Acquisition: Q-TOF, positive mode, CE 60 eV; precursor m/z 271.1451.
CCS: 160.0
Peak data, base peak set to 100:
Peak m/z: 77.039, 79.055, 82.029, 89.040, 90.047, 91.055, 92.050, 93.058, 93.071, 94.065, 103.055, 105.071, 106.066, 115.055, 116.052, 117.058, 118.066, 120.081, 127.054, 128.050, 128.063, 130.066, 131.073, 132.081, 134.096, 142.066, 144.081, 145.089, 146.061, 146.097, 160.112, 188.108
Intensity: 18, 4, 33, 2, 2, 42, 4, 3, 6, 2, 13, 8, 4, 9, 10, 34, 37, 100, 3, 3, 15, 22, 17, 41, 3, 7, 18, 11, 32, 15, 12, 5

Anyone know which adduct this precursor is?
[M+H]+
Which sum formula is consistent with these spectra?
C16H18N2O2
Molecule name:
1-(9-methyl-2,3,4,5-tetrahydro-1H-1-benzazepin-1-yl)-2-(1,2-oxazol-3-yl)ethan-1-one
Output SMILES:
Cc1cccc2c1N(C(=O)Cc1ccon1)CCCC2
